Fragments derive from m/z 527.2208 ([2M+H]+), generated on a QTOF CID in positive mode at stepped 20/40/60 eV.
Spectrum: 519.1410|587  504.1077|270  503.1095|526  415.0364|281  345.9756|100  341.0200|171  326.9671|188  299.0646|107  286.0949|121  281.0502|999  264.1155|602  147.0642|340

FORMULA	C13H14FN3O2
GROUPS	amide; lactam; pyridine; pyrrolidine; aryl fluoride
SMILES	O=C1CC2CCC(CN1)N2C(=O)c1ccncc1F
